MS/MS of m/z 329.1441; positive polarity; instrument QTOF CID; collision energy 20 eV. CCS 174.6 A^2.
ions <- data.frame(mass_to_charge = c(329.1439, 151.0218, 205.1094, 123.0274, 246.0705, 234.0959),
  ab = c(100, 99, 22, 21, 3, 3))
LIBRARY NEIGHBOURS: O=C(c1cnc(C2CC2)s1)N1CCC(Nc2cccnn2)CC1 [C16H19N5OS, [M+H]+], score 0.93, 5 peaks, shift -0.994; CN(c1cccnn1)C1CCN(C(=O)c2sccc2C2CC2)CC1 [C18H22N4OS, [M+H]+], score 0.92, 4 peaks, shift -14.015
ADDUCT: [M+H]+
CANDIDATE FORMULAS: C17H20N4OS (+3.2 ppm), C14H16N8O2 (-8.5 ppm), C8H19F2N8O2P (+9.6 ppm); 48 CHNOPSFCl formulas within 10 ppm
FORMULA: C17H20N4OS
SMILES: O=C(c1sccc1C1CC1)N1CCC(Nc2cccnn2)CC1
